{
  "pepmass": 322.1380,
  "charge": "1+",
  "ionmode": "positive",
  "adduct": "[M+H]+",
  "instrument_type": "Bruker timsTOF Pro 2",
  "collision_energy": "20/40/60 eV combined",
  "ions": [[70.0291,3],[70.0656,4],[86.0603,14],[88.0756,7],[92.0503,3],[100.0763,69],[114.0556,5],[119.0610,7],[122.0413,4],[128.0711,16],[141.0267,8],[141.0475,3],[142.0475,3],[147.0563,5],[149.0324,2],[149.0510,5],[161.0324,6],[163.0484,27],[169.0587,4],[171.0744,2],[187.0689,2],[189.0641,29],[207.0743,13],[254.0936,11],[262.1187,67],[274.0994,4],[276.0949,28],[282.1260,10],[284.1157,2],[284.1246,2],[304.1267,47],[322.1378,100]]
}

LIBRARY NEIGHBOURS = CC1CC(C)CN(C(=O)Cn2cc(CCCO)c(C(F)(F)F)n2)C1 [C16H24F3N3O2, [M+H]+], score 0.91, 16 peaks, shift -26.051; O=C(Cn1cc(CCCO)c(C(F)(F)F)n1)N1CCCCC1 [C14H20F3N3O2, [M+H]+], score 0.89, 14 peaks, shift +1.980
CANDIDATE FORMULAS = C13H18F3N3O3 (+2.2 ppm), C19H19N3S (+2.4 ppm), C10H20ClN7O3 (-2.8 ppm); 42 CHNOPSFCl formulas within 10 ppm
FORMULA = C13H18F3N3O3
RDBE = 5
SMILES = c1(C(F)(F)F)nn(CC(=O)N2CCOCC2)cc1CCCO
